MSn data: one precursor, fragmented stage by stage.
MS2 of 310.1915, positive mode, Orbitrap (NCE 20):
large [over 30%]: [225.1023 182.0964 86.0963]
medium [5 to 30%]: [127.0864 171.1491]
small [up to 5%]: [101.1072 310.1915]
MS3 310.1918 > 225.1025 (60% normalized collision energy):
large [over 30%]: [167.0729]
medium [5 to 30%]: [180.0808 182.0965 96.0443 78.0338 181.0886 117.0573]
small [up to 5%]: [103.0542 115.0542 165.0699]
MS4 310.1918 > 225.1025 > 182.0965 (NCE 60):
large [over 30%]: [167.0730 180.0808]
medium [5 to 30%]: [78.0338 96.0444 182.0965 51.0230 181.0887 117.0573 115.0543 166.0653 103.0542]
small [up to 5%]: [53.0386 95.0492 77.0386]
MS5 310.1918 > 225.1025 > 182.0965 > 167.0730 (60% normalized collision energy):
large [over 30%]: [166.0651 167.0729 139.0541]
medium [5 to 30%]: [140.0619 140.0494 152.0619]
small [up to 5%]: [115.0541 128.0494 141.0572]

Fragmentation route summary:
C19H24N3O+ -(C5H11N)-> C14H13N2O+ -(CHNO)-> C13H12N+ -(CH3)-> C12H9N+
{"adduct": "[M+H]+", "formula": "C19H23N3O", "smiles": "c1cccc(C(Cc2ccccn2)NC(=O)N2CCCCC2)c1"}
